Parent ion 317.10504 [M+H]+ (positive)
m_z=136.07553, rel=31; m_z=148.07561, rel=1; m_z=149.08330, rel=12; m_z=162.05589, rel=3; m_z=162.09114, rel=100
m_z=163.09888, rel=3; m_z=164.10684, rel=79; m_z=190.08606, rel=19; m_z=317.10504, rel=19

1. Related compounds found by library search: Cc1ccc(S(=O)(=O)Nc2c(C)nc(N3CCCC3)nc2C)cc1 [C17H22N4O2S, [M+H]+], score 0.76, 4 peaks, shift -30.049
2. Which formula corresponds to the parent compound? C17H17ClN2O2
3. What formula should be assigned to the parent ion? C17H18ClN2O2+
4. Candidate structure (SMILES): COc1ccc2c(c1)CCCN2C(=O)Nc1ccc(Cl)cc1
5. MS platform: Orbitrap ID-X
6. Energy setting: 30% (normalized)
